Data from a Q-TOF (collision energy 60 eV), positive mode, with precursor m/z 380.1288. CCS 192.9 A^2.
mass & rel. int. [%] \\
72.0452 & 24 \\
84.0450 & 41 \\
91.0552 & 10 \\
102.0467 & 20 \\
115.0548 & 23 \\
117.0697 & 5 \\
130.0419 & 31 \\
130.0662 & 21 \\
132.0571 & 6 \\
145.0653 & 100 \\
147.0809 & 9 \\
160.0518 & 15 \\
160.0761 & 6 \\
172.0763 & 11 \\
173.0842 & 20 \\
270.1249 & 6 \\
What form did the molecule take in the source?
[M+H]+
Possible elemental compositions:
C17H18F5NO3 (+2.2 ppm), C17H21N3O5S (+3.5 ppm), C11H22N7O4PS (+6.2 ppm); 120 CHNOPSFCl formulas within 10 ppm
Give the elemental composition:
C17H21N3O5S
Which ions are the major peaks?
145.0653 C10H9O+, 84.0450 C4H6NO+, 72.0452 C3H6NO+
Structure, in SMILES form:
COc1cccc(C2CC2c2nnc(C3CN(S(C)(=O)=O)CCO3)o2)c1
